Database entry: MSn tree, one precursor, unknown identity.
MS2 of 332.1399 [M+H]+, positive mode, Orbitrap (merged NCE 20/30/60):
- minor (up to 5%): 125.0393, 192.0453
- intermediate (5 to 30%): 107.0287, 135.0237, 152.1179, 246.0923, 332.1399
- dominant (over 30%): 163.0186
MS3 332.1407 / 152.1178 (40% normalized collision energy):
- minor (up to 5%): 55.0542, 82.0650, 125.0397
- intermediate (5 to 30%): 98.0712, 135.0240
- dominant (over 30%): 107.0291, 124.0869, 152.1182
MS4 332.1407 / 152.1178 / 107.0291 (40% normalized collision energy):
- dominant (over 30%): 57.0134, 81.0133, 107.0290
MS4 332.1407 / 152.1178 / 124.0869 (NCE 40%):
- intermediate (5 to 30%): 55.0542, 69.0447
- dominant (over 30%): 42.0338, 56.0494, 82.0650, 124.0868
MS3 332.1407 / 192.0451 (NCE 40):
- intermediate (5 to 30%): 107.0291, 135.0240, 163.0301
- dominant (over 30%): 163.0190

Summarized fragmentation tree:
C17H19FN3O3+, minus C9H5FO3 gives C8H14N3+, minus C2H4 gives C6H10N3+
C17H19FN3O3+, minus C7H12N2O gives C10H7FNO2+
Formula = C17H18FN3O3
Smiles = O=C(c1cc(F)cc2ccoc12)N1CCC(N2CCNC2=O)CC1
